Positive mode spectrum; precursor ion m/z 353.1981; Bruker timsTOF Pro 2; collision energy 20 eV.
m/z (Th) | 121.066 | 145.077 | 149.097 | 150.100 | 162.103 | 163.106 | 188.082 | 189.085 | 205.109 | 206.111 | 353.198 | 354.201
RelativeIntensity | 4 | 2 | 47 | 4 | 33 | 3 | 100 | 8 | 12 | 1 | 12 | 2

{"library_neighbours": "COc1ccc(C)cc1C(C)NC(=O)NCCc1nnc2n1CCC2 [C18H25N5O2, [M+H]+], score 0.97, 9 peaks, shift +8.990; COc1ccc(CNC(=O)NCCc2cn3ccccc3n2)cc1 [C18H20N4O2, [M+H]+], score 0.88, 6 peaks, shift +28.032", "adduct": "[M+H]+", "formula": "C20H24N4O2", "precursor_ion": "C20H25N4O2+", "fragments": "205.109 C10H13N4O+, 188.082 C10H10N3O+, 162.103 C9H12N3+, 149.097 C10H13O+, 121.066 C8H9O+", "smiles": "c1cccc2nc(CCNC(=O)NC(CC)c3ccc(OC)cc3)cn12", "name": "3-(2-{imidazo[1,2-a]pyridin-2-yl}ethyl)-1-[1-(4-methoxyphenyl)propyl]urea"}
